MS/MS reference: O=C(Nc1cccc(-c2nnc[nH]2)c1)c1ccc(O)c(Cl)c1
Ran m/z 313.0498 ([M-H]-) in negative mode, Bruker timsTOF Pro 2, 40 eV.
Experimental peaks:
strong (>30%): 126.9955 [C6H4ClO-] 159.0669 [C8H7N4-] 185.0464 [C9H5N4O-]
medium (5-30%): 191.0618 220.0646 221.0448 221.0484 235.0519
CCS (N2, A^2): 176.2
